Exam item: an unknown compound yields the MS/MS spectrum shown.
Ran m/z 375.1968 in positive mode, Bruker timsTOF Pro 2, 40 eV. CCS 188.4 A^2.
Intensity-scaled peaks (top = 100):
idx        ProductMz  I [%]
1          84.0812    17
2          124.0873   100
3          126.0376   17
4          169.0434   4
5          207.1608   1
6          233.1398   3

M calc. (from [M+H]+): 375.1968 - 1.0073 = 374.1895 Da
Neutral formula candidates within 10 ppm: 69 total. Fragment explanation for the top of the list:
C18H26N6OS +1.7 ppm, 100%
C15H24F2N6O3 +4.6 ppm, 100%
C17H30N2O5S +5.3 ppm, 100%
Fragment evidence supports C18H26N6OS and C15H24F2N6O3 equally; accepted formula C18H26N6OS at +1.7 ppm with RDBE 9.
Given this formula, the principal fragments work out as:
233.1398 C12H17N4O+, loss of C6H10N2S
169.0434 C7H9N2OS+, loss of C11H18N4
126.0376 C6H8NS+, loss of C12H19N5O
124.0873 C6H10N3+, loss of C12H17N3OS
84.0812 C5H10N+, loss of C13H17N5OS; tetrahydropyridinium (piperidine type)
Suggested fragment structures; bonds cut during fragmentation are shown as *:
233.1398 *C(=O)N1CCCCC1c1nnc2n1CCCC2
169.0434 *C(=O)NC(C)c1ncc(C)s1
126.0376 *C(C)c1ncc(C)s1
124.0873 *c1nnc2n1CCCC2
Taken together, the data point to Cc1cnc(C(C)NC(=O)N2CCCCC2c2nnc3n2CCCC3)s1 (C18H26N6OS).
Because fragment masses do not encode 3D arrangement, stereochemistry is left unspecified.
